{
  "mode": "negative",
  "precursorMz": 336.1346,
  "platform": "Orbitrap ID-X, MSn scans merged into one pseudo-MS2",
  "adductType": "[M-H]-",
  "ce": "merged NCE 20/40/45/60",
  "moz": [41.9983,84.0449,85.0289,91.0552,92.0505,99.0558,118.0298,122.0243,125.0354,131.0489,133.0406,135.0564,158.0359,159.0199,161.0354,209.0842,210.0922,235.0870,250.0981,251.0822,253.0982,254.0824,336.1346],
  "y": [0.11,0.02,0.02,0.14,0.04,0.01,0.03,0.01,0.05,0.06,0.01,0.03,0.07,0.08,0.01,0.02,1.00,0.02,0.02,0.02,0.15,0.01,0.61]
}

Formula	C19H19N3O3
Name	N-(4-{[2-(cyclopropylcarbonyl)hydrazino]carbonyl}phenyl)-2-methylbenzamide
Smiles	Cc1ccccc1C(=O)Nc1ccc(C(=O)NNC(=O)C2CC2)cc1
